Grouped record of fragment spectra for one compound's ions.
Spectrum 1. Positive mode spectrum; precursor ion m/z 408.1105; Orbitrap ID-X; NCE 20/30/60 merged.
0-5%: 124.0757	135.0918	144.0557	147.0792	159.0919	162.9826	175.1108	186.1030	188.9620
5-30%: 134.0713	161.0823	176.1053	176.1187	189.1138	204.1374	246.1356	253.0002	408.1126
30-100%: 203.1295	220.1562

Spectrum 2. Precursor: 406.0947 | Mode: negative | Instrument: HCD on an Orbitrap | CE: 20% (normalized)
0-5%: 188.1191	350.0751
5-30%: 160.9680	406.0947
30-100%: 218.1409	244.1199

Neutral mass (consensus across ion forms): 407.1032 from 408.1105 as [M+H]+; 407.1020 from 406.0947 as [M-H]-
{"formula": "C17H19Cl2N7O", "fragments": "from the [M+H]+ precursor, 246.1356 C12H16N5O+, 220.1562 C11H18N5+, 203.1295 C11H15N4+, 176.1187 C10H14N3+, 161.0823 C8H9N4+", "class": "Organoheterocyclic compounds > Pyrazolopyridines", "smiles": "Cc1nn(C)c2nc(NNC(=O)Nc3cc(Cl)nc(Cl)c3)cc(C(C)C)c12"}
